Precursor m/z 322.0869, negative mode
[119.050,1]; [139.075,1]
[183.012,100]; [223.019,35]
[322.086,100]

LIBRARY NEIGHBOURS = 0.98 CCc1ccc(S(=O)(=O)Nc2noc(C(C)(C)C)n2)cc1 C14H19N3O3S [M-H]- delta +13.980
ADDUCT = [M-H]-
CANDIDATE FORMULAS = C14H17N3O4S (+0.6 ppm), C9H12F3N7O3 (-3.7 ppm), C10H16F2N5O3P (-5.3 ppm), C10H13N9O2S (+8.9 ppm); 65 CHNOPSFCl formulas within 10 ppm
FORMULA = C14H17N3O4S
PRECURSOR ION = C14H16N3O4S-
FRAGMENTS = 183.012 C8H7O3S-
SMILES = CC(C)(C)c1nc(NS(=O)(=O)c2ccc3c(c2)CCO3)no1
INSTRUMENT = Bruker timsTOF Pro 2
COLLISION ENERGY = 20 eV
CCS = 178.7
